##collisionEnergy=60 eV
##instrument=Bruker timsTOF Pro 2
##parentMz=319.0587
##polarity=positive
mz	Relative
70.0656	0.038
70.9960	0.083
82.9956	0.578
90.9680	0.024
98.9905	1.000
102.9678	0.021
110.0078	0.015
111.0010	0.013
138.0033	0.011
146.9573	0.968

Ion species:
[M+H]+
Identify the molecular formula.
C12H15FN2O3S2
Annotate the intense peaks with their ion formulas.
146.9573 C4H3O2S2+; 70.0656 C4H8N+
Loss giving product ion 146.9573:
C8H13FN2O
Structure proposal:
O=C(C1CCCN1S(=O)(=O)c1cccs1)N1CC(F)C1
